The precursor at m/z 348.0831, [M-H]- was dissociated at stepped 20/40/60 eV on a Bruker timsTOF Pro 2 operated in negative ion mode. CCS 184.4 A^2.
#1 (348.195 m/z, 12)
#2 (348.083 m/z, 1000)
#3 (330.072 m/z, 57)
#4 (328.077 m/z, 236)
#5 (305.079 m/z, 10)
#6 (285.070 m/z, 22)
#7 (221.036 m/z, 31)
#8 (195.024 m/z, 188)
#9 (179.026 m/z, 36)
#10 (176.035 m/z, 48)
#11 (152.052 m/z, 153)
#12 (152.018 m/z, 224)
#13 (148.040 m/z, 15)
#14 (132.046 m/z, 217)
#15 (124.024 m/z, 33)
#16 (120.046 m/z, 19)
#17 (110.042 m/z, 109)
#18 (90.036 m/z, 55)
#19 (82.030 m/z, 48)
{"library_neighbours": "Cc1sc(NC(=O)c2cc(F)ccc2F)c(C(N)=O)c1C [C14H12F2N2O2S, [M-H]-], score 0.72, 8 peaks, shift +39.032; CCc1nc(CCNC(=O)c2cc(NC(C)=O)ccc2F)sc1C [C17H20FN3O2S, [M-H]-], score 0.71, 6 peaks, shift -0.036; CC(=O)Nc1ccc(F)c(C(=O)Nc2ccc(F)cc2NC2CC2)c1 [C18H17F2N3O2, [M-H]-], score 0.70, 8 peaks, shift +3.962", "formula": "C16H16FN3O3S", "fragments": "328.077 C16H14N3O3S-; 195.024 C8H7N2O2S-; 152.052 C8H7FNO-; 152.018 C7H6NOS-; 132.046 C8H6NO-", "smiles": "CC(=O)Nc1ccc(F)c(C(=O)Nc2sc(C)c(C)c2C(N)=O)c1"}
